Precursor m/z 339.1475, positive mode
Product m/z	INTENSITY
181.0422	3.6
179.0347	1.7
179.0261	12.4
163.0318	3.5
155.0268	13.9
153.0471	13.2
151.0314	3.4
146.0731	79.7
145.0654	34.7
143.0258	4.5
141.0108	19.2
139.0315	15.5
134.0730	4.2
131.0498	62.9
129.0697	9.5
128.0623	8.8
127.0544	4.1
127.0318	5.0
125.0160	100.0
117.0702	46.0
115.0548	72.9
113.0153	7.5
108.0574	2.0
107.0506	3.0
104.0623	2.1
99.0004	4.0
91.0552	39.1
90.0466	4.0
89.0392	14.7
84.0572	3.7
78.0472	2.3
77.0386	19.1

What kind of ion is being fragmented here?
[M+H]+
So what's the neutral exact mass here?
338.1397
Formulas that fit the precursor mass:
C12H20F2N4O5 (+0.1 ppm), C17H23ClN2O3 (+1.5 ppm), C11H18N10OS (+4.9 ppm), C18H26O2S2 (+8.3 ppm); 54 CHNOPSFCl formulas within 10 ppm
Which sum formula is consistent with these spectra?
C17H23ClN2O3
Fragmentation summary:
145.0654 C10H9O+, 141.0108 C7H6ClO+, 131.0498 C9H7O+, 125.0160 C7H6Cl+, 91.0552 C7H7+
Structure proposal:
O=C1CCN(Cc2cc(Cl)ccc2OCC2CCCO2)CCN1
Which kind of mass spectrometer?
Bruker timsTOF Pro 2
Which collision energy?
60 eV
CCS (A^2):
178.1
